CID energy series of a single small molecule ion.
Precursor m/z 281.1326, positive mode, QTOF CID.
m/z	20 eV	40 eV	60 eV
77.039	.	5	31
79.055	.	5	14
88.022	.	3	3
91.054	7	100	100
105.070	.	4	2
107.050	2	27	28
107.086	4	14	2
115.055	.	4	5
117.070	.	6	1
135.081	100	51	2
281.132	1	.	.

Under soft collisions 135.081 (C9H11O+) leads; under hard collisions 91.054 (C7H7+) leads.
1. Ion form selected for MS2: [M+H]+
2. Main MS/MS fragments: 135.081 C9H11O+; 107.086 C8H11+; 107.050 C7H7O+; 91.054 C7H7+; 79.055 C6H7+; 77.039 C6H5+
3. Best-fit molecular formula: C14H20N2O2S
4. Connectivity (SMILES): CCOc1ccccc1CN(C)C(=O)C1CSCN1
